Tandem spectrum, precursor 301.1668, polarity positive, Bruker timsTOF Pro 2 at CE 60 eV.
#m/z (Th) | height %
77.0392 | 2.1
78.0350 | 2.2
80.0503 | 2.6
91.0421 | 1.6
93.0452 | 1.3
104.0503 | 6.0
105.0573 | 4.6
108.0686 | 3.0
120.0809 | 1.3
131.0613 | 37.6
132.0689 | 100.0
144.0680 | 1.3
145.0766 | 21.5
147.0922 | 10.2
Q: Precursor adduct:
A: [M+H]+
Q: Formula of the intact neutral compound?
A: C16H20N4O2
Q: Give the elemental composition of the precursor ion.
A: C16H21N4O2+
Q: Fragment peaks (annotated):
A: 147.0922 C9H11N2+; 145.0766 C9H9N2+; 132.0689 C8H8N2+; 131.0613 C8H7N2+; 104.0503 C7H6N+
Q: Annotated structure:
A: Cc1ccnc(C(NC(=O)c2cc(C(C)C)on2)C2CC2)n1
